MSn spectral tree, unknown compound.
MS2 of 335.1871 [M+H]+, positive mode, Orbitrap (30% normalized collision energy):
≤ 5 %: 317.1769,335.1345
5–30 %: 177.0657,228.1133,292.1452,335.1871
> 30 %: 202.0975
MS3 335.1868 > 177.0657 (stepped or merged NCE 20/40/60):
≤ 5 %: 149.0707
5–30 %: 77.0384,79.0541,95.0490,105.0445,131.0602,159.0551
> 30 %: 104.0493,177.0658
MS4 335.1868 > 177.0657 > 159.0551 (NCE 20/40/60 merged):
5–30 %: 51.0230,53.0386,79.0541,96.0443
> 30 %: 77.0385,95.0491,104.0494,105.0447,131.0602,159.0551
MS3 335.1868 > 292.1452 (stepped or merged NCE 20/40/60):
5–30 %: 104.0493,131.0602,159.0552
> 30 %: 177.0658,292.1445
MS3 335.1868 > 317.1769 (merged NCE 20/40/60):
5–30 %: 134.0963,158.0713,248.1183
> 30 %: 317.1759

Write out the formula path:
C20H23N4O+ -(C2H5N)-> C18H18N3O+
C20H23N4O+ -(H2O)-> C20H21N4+
What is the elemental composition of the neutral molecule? C20H22N4O. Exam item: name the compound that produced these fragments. 1-{6-METHYLIMIDAZO[1,2-A]PYRIDINE-2-CARBONYL}-4-(2-METHYLPHENYL)PIPERAZINE. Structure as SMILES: Cc1ccc2nc(C(=O)N3CCN(c4ccccc4C)CC3)cn2c1.
